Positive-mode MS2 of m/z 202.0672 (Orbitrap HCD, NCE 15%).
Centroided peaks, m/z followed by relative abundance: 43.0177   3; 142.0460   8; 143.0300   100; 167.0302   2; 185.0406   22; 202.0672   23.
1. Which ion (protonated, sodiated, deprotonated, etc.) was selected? [M+H]+
2. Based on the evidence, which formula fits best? C9H9F2NO2
3. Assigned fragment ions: 185.0406 C9H7F2O2+, 142.0460 C7H6F2N+, 43.0177 C2H3O+
4. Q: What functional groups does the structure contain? carboxylic acid; primary amine; benzene ring; aryl fluoride
5. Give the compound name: (3R)-3-amino-3-(2,6-difluorophenyl)propanoic acid
6. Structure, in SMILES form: NC(CC(=O)O)c1c(F)cccc1F
